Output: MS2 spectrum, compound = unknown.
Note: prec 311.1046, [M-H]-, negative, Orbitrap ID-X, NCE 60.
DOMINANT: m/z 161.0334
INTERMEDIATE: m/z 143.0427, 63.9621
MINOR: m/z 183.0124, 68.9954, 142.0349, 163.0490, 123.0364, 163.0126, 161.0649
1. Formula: C12H19F3N2O2S
2. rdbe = 3
3. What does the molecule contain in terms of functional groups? pyrazole; trifluoromethyl
4. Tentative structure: CC(C)C(C)(C)S(=O)(=O)Cc1cc(C(F)(F)F)nn1C
